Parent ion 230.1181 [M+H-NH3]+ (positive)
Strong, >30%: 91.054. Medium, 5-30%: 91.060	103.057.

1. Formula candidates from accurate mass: C14H18N2O2 (+2.2 ppm), C12H23O3P (-4.5 ppm), C13H23ClO2 (-5.2 ppm), C9H19ClN6 (+5.7 ppm), C9H18F4N2O (+7.5 ppm); 8 CHNOPSFCl formulas within 10 ppm
2. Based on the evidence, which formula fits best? C14H18N2O2
3. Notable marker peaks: 91.054 = benzyl/tropylium
4. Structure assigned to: 1-(2,3-dihydro-1-benzofuran-2-carbonyl)piperidin-4-amine
5. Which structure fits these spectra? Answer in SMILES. NC1CCN(C(=O)C2Cc3ccccc3O2)CC1
6. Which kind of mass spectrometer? Bruker timsTOF Pro 2
7. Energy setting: 60 eV
8. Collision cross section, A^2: 149.4
